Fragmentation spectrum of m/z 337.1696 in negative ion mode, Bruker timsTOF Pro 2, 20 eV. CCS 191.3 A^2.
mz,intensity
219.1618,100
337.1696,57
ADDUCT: [M-H]-
FORMULA: C16H26N4O2S
FRAGMENTS: 219.1618 C12H19N4-
SMILES: C=CCCS(=O)(=O)N1CC(c2nc(C(C)C)n[nH]2)C(C2CC2)C1
NAME: rac-5-[(3R,4R)-1-(but-3-ene-1-sulfonyl)-4-cyclopropylpyrrolidin-3-yl]-3-(propan-2-yl)-1H-1,2,4-triazole
